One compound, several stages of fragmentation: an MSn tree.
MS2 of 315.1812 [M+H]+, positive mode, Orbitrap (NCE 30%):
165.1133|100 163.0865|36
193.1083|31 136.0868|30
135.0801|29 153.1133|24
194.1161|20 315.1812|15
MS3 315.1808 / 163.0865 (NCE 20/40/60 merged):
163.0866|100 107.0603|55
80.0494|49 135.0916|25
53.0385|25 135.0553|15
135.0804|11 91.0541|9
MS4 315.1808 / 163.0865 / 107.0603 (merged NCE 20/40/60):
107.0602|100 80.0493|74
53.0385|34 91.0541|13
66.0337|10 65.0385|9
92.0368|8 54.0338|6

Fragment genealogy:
C17H23N4O2+, minus C8H12N2O gives C9H11N2O+, minus C3H4O gives C6H7N2+
Q: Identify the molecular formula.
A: C17H22N4O2
Q: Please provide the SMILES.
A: CCn1cc(C=NNC(=O)COc2cccc(C)c2C)c(C)n1
